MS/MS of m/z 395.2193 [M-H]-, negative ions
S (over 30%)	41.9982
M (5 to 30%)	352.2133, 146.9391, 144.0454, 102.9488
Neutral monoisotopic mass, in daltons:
396.2274
Top-ranked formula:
C21H28N6O2
Losses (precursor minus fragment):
CHNO (isocyanic acid) to 352.2133
Functional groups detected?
amide, pyridine, piperidine, pyrazole
Structure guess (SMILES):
NC(=O)c1cc(C2CCCN(C(=O)c3ccc(N4CCCCCC4)nc3)C2)[nH]n1
Instrument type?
Orbitrap ID-X
CE:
NCE 45%
